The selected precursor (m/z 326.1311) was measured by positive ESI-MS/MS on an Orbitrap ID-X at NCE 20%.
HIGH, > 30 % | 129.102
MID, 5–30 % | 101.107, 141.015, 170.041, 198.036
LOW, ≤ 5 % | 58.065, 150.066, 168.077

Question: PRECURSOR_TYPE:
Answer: [M+H]+
Question: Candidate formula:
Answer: C15H17F2N3O3
Question: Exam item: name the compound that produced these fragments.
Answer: N-[2-(3,4-dimethyl-5-oxopiperazin-1-yl)-2-oxoethyl]-2,4-difluorobenzamide
Question: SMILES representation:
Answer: C(NC(=O)c1ccc(F)cc1F)C(=O)N1CC(=O)N(C)C(C)C1
